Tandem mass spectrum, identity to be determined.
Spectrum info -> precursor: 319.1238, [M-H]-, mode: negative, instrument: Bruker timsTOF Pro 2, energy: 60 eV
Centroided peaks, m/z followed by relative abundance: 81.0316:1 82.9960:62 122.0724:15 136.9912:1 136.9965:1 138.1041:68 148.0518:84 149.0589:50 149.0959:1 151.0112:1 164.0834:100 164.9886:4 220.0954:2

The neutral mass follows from [M-H]- as 319.1238 + 1.0073 = 320.1311 Da.
We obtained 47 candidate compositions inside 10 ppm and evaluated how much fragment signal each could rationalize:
C15H20N4O2S +1.2 ppm, 100%
C12H21FN4O3S -2.4 ppm, 100%
C10H21ClN8S +3.9 ppm, 100%
C13H25N2O3PS -4.0 ppm, 100%
Both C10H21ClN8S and C15H20N4O2S rationalize the MS/MS pattern to the same extent, and the correct formula is C15H20N4O2S (+1.2 ppm, RDBE 8).
Top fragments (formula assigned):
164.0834 C8H10N3O-, loss of C7H9NOS
148.0518 C7H6N3O-, loss of C8H13NOS
138.1041 C7H12N3-, loss of C8H7NO2S
122.0724 C6H8N3-, loss of C9H11NO2S
82.9960 C4H3S-, loss of C11H16N4O2
Substructure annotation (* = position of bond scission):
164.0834 *C(=O)Nc1cc(C(C)(C)C)n[nH]1
138.1041 *Nc1cc(C(C)(C)C)n[nH]1
82.9960 *c1cccs1
With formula C15H20N4O2S, the structure that explains the spectrum is CN(CC(=O)Nc1cc(C(C)(C)C)n[nH]1)C(=O)c1cccs1.
